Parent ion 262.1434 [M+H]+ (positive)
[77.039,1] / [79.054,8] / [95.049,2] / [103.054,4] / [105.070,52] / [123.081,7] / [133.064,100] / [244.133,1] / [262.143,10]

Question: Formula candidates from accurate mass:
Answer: C15H19NO3 (-1.4 ppm), C10H20ClN5O (+1.9 ppm), C8H19N7OS (-4.0 ppm); 7 CHNOPSFCl formulas within 5 ppm
Question: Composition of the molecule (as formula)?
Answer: C15H19NO3
Question: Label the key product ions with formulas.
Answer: 133.064 C9H9O+; 105.070 C8H9+; 103.054 C8H7+; 79.054 C6H7+
Question: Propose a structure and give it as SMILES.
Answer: Cc1cccc(C)c1C(=O)N1CCCC(C(=O)O)C1
Question: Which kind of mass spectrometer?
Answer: Orbitrap ID-X
Question: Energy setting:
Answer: stepped or merged NCE 20/30/60
